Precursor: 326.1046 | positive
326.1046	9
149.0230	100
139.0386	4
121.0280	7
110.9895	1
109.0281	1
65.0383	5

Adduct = [M+H]+
Neutral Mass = 325.0984
Formula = C15H19NO5S
Groups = amide, sulfone, benzene ring
Smiles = CC(C)CS(=O)(=O)C1CN(C(=O)c2ccc3c(c2)OCO3)C1
Instrument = Orbitrap ID-X
Collision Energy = stepped or merged NCE 20/30/60
